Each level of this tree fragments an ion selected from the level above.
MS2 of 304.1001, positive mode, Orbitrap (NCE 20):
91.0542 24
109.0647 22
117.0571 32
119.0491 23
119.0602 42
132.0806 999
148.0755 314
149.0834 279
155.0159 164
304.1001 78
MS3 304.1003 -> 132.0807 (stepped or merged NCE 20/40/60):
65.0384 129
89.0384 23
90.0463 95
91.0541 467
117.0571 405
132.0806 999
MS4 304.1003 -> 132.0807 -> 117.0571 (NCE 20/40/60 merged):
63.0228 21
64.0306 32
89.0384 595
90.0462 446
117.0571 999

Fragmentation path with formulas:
C16H18NO3S+ -(C7H8O3S)-> C9H10N+ -(CH3)-> C8H7N+
- Ion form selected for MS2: [M+H]+
- Suggest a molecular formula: C16H17NO3S
- SMILES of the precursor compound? Cc1ccc(S(=O)(=O)N(C)CC(=O)c2ccccc2)cc1
